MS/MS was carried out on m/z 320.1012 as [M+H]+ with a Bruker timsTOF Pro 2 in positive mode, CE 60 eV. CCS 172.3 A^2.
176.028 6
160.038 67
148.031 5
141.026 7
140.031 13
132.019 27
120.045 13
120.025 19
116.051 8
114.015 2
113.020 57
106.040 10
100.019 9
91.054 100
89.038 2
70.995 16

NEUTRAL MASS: 319.0932
CANDIDATE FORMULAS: C11H10FN9O2 (-0.7 ppm), C16H12F3N3O (+2.1 ppm), C10H17N5O5S (-3.5 ppm), C13H19ClFN3OS (+5.6 ppm), C12H19Cl2N5O (-8.6 ppm); 60 CHNOPSFCl formulas within 10 ppm
FORMULA: C16H12F3N3O
DIAGNOSTIC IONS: 91.054 = benzyl/tropylium
SMILES: Fc1cc(F)c(NCc2nnc(Cc3ccccc3)o2)cc1F
